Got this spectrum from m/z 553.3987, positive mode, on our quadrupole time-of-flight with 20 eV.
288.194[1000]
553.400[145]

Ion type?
[2M+Na]+
Write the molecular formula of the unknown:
C16H27NO2
Give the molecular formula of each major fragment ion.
288.194 C16H27NNaO2+
